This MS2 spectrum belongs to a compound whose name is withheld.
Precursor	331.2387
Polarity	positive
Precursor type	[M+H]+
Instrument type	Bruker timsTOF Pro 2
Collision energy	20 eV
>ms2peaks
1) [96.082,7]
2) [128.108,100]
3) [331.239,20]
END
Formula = C20H30N2O2
Rdbe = 7
Smiles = COC1CN(C)C(C)(C(=O)N2CCC(Cc3ccccc3)CC2)C1
